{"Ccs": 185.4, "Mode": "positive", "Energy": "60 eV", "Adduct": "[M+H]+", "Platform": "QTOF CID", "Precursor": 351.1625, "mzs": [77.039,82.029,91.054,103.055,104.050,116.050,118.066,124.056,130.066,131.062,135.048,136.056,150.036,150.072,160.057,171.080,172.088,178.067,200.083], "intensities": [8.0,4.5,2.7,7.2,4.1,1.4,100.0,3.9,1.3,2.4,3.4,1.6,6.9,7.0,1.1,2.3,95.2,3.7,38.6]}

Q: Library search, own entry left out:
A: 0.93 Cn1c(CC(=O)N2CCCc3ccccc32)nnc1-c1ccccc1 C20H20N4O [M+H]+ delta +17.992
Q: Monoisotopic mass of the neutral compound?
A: 350.1543
Q: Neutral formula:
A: C20H19FN4O
Q: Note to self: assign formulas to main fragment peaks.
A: 200.083 C11H10N3O+, 118.066 C8H8N+, 77.039 C6H5+
Q: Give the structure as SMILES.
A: Cn1c(CC(=O)N2CCCc3cccc(F)c32)nnc1-c1ccccc1
